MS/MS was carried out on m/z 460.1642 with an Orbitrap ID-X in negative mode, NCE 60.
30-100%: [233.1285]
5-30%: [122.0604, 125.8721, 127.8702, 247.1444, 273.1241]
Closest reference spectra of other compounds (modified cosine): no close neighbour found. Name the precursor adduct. [M+Cl]-. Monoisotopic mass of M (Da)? 425.1951. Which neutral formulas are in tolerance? C23H27N3O5 (-0.6 ppm), C15H32Cl2F3N5O (+2.8 ppm), C14H26F3N9OS (+3.5 ppm), C19H34F2NO3PS (-4.0 ppm), C11H30F3N9OS2 (-4.4 ppm); 59 CHNOPSFCl formulas within 5 ppm. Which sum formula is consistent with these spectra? C23H27N3O5. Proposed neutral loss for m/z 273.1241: C8H10ClNO2. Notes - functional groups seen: amide, benzene ring, pyrimidine. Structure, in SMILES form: O=C(Cn1c2c(c(=O)n(C3CCCCC3)c1=O)CCC2)Nc1ccc2c(c1)OCCO2.
